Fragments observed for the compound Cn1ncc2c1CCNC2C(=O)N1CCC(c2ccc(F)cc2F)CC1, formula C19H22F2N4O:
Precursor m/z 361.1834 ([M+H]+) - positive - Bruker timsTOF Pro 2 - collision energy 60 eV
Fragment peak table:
82.066 3 C5H8N+
107.061 2 C6H7N2+
109.076 37 C6H9N2+
136.087 100 C7H10N3+
